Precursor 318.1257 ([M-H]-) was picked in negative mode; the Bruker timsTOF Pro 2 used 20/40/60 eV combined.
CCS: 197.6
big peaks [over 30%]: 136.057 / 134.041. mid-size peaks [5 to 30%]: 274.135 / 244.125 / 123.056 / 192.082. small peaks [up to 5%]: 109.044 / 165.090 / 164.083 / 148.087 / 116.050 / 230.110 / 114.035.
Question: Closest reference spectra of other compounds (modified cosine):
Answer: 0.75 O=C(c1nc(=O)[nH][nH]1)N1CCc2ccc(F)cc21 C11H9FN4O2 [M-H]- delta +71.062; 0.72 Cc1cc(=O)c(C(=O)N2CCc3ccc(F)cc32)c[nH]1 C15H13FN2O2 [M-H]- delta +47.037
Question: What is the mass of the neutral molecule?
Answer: 319.1332
Question: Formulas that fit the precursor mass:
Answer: C12H17N9S (+0.7 ppm), C16H18FN3O3 (-0.8 ppm), C16H21ClF3N (+4.7 ppm), C11H22ClN7S (-5.1 ppm), C9H21N9S2 (-9.9 ppm); 43 CHNOPSFCl formulas within 10 ppm
Question: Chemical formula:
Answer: C16H18FN3O3
Question: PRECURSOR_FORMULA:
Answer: C16H17FN3O3-
Question: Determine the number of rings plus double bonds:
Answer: 9
Question: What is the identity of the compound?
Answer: 2-(4-fluorophenyl)-2-[2-(1-methyl-1H-pyrazol-4-yl)morpholin-4-yl]acetic acid
Question: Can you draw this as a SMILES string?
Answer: Cn1cc(C2CN(C(C(=O)O)c3ccc(F)cc3)CCO2)cn1
